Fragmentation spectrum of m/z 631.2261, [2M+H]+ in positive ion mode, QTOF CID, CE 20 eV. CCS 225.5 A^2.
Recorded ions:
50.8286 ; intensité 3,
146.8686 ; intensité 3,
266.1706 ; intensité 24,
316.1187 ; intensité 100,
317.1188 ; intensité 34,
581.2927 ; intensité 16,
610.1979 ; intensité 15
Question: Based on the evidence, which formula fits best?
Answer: C17H17NO5
Question: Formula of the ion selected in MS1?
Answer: C34H35N2O10+
